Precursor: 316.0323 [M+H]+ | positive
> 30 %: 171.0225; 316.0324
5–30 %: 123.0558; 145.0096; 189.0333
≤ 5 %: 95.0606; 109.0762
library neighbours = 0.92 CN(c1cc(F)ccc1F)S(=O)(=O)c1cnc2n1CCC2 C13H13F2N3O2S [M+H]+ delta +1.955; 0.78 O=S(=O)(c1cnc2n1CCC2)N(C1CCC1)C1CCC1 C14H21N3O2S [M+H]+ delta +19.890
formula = C12H11ClFN3O2S
fragments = 171.0225 C6H7N2O2S+; 109.0762 C6H9N2+; 95.0606 C5H7N2+
groups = aniline nitrogen, sulfonamide, benzene ring, imidazole, aryl fluoride, aryl chloride
smiles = S(=O)(=O)(Nc1ccc(F)c(Cl)c1)c1cnc2n1CCC2
name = N-(3-chloro-4-fluorophenyl)-5H,6H,7H-pyrrolo[1,2-a]imidazole-3-sulfonamide
instrument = Bruker timsTOF Pro 2
collision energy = 20 eV
ccs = 168.3
